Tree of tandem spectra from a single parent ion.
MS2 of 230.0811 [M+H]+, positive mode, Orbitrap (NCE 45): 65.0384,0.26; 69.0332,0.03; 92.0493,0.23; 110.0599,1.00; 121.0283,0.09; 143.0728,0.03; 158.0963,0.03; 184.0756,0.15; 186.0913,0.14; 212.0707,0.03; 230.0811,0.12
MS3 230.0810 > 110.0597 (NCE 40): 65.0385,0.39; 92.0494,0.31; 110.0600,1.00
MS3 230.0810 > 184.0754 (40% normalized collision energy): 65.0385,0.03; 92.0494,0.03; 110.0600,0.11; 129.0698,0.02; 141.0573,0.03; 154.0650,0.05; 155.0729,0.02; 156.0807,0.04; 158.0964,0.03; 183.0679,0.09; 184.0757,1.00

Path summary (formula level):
C13H12NO3+ -(C7H4O2)-> C6H8NO+
C13H12NO3+ -(CH2O2)-> C12H10NO+
{"formula": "C13H11NO3", "smiles": "Cc1cccnc1Oc1ccc(C(=O)O)cc1"}
